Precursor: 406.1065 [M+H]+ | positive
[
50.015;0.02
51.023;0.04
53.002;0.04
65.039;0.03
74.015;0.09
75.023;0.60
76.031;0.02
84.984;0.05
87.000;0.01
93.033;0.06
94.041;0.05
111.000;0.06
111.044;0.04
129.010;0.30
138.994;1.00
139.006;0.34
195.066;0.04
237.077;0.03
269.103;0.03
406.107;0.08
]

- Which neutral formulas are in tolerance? C21H16ClN5O2 (-0.1 ppm), C12H18F3N3O9 (-0.7 ppm), C21H24ClNOS2 (+1.1 ppm), C13H19F4N3O5S (+2.6 ppm); 91 CHNOPSFCl formulas within 5 ppm
- Formula: C21H16ClN5O2
- Key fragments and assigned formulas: 138.994 C7H4ClO+, 75.023 C6H3+, 74.015 C6H2+
- Which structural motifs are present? amide; methoxy; nitrile; benzene ring; aryl chloride
- What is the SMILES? COCCn1c(NC(=O)c2ccccc2Cl)c(C#N)c2nc3ccccc3nc21
- Instrument: Orbitrap ID-X, MSn scans merged into one pseudo-MS2
- Collision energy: NCE 20/30/40/60 merged
